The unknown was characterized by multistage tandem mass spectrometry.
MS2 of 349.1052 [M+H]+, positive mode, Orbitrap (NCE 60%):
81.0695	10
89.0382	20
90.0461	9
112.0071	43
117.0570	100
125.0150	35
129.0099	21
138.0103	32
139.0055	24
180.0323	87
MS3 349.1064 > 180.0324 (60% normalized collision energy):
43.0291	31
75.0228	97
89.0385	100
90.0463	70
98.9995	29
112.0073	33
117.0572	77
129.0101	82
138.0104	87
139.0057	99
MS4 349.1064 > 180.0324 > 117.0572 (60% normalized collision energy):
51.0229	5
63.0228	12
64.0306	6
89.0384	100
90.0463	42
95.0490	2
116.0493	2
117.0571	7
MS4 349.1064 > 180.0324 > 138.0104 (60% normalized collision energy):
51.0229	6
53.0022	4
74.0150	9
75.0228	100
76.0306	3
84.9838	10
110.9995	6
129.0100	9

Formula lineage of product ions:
C16H18ClN4O3+ -(C8H11NO3)-> C8H7ClN3+ -(ClN2)-> C8H7N+
C16H18ClN4O3+ -(C8H11NO3)-> C8H7ClN3+ -(CH2N2)-> C7H5ClN+
Q: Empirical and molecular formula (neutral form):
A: C16H17ClN4O3
Q: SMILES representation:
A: O=C(NC1CCC(C(=O)O)CC1)c1cnnn1-c1ccccc1Cl
